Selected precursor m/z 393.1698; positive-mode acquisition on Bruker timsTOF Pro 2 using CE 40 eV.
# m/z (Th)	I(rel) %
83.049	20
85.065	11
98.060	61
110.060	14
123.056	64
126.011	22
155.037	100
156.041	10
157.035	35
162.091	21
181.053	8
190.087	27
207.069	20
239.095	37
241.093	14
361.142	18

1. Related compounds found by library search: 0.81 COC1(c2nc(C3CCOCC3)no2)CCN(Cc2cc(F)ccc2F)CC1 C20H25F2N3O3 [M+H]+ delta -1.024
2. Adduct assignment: [M+H]+
3. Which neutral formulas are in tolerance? C16H26ClFN4O4 (-0.4 ppm), C19H25ClN4O3 (+2.6 ppm), C15H26F5N2O2P (-6.8 ppm), C13H30Cl2N4O5 (+8.2 ppm), C12H24N8O5S (+8.9 ppm); 127 CHNOPSFCl formulas within 10 ppm
4. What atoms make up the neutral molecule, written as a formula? C19H25ClN4O3
5. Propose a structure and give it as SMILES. C1(c2noc(C3(OC)CCN(Cc4ccncc4Cl)CC3)n2)CCOCC1
